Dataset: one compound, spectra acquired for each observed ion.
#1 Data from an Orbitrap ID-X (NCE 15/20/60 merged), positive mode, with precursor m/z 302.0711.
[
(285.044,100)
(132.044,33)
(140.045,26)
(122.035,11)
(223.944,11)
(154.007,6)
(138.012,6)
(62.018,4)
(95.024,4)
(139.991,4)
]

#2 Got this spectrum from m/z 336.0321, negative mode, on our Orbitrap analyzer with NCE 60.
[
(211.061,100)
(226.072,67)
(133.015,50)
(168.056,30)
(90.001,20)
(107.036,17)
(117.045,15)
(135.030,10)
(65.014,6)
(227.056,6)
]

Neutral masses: 301.0638 from 302.0711 as [M+H]+, 301.0627 from 336.0321 as [M+Cl]-.
FORMULA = C13H11N5O2S
FRAGMENTS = from the [M+Cl]- precursor, 211.061 C11H7N4O-, 135.030 C5H3N4O-, 133.015 C5HN4O-, 107.036 C4H3N4-, 90.001 C2H4NOS-
SMILES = NC(=O)CSc1nc2[nH]ncc2c(=O)n1-c1ccccc1
